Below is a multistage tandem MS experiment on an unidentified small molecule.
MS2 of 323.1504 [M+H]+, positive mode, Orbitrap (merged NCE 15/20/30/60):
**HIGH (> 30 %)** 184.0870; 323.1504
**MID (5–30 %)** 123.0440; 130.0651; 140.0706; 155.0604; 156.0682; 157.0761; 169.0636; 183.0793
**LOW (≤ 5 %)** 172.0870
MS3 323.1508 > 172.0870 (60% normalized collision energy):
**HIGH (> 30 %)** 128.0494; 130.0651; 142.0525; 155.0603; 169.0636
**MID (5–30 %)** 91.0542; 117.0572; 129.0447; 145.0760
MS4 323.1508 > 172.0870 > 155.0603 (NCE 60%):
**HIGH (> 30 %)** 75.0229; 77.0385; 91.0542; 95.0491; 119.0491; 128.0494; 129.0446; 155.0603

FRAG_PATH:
C18H19N4O2+ -(C8H9NO2)-> C10H10N3+ -(H3N)-> C10H7N2+
FORMULA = C18H18N4O2
SMILES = c1(C(=O)N2CCc3[nH]cnc3C2c2cccnc2)cc(C)c(C)o1
